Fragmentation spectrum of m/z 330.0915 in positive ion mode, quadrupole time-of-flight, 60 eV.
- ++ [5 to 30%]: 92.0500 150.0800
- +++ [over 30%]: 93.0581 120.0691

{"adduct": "[M+H]+", "neutral_mass": "329.0834", "precursor_ion": "C16H16N3O3S+", "fragments": "150.0800 C8H10N2O+; 120.0691 C7H8N2+; 93.0581 C6H7N+; 92.0500 C6H6N+", "formula": "C16H15N3O3S", "rdbe": "11", "groups": "aniline nitrogen; nitrile; sulfonamide; benzene ring; pyridine", "name": "5-cyano-2-methyl-N-{5H,7H,8H-pyrano[4,3-b]pyridin-3-yl}benzene-1-sulfonamide", "smiles": "Cc1ccc(C#N)cc1S(=O)(=O)Nc1cnc2c(c1)COCC2"}
